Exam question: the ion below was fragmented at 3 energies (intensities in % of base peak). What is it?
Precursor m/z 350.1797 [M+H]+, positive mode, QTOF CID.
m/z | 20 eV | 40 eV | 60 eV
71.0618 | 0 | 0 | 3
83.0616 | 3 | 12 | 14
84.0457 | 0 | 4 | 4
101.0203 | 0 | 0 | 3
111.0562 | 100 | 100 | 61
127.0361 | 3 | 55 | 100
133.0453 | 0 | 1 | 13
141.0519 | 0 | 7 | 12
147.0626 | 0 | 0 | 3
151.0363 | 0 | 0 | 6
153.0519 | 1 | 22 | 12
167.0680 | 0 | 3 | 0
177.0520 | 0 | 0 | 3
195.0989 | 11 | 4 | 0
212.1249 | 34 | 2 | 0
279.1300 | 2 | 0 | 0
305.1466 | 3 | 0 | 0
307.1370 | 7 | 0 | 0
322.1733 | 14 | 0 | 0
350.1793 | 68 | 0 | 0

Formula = C17H21F2N5O
Smiles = CC1(Cc2ccc(F)c(F)c2)CCCN1C(=O)c1cn(CCN)nn1
Name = 2-(4-{2-[(3,4-difluorophenyl)methyl]-2-methylpyrrolidine-1-carbonyl}-1H-1,2,3-triazol-1-yl)ethan-1-amine
